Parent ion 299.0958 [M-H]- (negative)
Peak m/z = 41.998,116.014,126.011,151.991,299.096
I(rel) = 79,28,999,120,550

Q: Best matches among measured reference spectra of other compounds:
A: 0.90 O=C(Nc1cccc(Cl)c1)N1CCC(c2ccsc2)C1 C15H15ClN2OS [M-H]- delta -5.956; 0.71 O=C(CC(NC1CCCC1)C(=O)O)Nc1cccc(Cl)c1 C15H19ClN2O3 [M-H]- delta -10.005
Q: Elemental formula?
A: C17H17ClN2O
Q: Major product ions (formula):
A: 151.991 C7H3ClNO-; 126.011 C6H5ClN-; 41.998 CNO-
Q: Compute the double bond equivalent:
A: 10
Q: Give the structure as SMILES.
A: O=C(Nc1ccc(Cl)cc1)N1CCC(c2ccccc2)C1
Q: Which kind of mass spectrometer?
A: Orbitrap ID-X, MSn scans merged into one pseudo-MS2
Q: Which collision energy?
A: merged NCE 20/30/40/60
